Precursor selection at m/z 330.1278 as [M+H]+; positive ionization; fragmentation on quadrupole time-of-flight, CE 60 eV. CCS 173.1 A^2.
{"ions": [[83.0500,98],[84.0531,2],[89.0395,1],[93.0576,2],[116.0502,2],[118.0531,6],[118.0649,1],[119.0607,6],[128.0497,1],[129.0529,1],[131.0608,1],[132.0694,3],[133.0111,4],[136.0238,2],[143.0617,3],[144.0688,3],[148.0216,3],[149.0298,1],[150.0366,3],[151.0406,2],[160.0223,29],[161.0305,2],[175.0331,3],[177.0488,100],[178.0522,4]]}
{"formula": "C17H19N3O2S", "rdbe": "10", "groups": "amide; benzene ring; thiazole", "smiles": "CC1CC1C(=O)NCCC(=O)Nc1cccc(-c2nccs2)c1"}
